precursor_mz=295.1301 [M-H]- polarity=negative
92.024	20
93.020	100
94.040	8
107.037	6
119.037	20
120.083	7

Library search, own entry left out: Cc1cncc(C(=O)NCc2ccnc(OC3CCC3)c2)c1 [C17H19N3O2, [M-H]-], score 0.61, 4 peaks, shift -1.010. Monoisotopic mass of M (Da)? 296.1386. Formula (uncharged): C15H16N6O. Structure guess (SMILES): CCc1ccccc1NC(=O)CNc1nccn2cnnc12. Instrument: Bruker timsTOF Pro 2. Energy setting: 60 eV. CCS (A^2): 169.6.
